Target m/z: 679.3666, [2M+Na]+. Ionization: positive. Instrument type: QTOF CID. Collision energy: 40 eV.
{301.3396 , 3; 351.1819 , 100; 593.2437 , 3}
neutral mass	328.1899
formula	C18H24N4O2
